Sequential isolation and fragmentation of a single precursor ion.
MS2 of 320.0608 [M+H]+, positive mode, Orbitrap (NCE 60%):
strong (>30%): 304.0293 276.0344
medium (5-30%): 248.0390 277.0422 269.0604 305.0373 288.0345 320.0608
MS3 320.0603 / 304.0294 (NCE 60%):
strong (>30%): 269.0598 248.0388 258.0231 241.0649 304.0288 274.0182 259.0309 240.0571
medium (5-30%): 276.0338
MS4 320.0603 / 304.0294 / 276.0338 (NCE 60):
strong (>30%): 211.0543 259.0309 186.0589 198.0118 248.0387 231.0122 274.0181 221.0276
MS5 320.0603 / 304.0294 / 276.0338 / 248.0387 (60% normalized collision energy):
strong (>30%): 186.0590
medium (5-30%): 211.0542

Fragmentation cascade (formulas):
C15H12ClFN3O2+, minus CH4 gives C14H8ClFN3O2+, minus CO gives C13H8ClFN3O+, minus CO gives C12H8ClFN3+
{"formula": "C15H11ClFN3O2", "smiles": "COc1cc2ncnc(Nc3ccc(F)c(Cl)c3)c2cc1O"}
